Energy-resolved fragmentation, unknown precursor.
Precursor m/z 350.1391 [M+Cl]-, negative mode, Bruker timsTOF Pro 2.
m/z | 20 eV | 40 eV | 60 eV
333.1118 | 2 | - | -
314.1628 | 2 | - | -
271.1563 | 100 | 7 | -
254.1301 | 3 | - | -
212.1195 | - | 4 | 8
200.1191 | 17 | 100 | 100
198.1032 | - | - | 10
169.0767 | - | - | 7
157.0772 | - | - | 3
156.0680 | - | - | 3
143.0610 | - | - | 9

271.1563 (C15H19N4O-) is most intense at low collision energy but is overtaken by 200.1191 (C12H14N3-) at high collision energy.
Assigned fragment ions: 271.1563 C15H19N4O-; 200.1191 C12H14N3-. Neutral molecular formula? C16H21N5O2. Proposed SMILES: NC(=O)NC(=O)CCN1CCC(c2nc3ccccc3[nH]2)CC1.
